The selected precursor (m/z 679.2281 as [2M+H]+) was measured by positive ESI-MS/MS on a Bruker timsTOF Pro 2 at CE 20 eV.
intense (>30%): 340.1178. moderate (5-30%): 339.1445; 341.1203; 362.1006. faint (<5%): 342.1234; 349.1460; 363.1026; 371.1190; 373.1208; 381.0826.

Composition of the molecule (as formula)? C19H17NO5
Exercise: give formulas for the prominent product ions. 340.1178 C19H18NO5+
